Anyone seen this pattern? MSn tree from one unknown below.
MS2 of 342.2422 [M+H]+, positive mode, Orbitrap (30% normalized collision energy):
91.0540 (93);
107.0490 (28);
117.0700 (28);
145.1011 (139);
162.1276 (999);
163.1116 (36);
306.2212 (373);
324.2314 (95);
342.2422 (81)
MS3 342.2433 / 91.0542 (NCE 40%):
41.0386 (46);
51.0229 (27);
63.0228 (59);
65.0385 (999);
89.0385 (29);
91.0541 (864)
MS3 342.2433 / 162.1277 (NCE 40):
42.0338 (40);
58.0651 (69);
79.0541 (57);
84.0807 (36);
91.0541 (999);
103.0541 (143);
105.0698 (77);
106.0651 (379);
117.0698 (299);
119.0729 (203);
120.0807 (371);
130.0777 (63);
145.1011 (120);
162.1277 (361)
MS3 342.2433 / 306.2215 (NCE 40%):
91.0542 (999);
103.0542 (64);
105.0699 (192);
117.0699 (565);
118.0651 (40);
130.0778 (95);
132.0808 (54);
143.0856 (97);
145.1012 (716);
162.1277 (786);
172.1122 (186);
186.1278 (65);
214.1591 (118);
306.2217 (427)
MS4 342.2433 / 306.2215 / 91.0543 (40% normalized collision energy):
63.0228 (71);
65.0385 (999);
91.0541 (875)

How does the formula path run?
C22H32NO2+, minus C15H25NO2 gives C7H7+
C22H32NO2+, minus C11H16O2 gives C11H16N+
C22H32NO2+, minus H4O2 gives C22H28N+, minus C15H21N gives C7H7+
MolecularFormula: C22H31NO2. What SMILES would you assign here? CCCC(NC(CCC)C(O)c1ccccc1)C(O)c1ccccc1.
